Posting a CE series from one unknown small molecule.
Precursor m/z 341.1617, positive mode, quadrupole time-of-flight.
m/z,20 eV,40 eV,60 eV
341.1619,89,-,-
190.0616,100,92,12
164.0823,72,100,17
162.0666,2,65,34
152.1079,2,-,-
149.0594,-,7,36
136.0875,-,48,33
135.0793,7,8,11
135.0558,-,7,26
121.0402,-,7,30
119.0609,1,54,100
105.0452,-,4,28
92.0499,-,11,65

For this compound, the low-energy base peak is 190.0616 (C9H8N3O2+) and the high-energy base peak is 119.0609 (C7H7N2+).
{"adduct": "[M+H]+", "fragments": "190.0616 C9H8N3O2+; 164.0823 C8H10N3O+; 162.0666 C8H8N3O+; 149.0594 C9H9O2+; 136.0875 C7H10N3+; 135.0793 C9H11O+; 135.0558 C7H7N2O+; 119.0609 C7H7N2+", "formula": "C18H20N4O3", "smiles": "CCOc1cccc(CNC(=O)Nc2cc(-c3ccco3)nn2C)c1"}
